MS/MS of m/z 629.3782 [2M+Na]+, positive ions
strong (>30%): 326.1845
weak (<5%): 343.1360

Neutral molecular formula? C17H25N3O2
MS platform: Bruker timsTOF Pro 2
Energy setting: 20/40/60 eV combined
CCS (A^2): 251.3
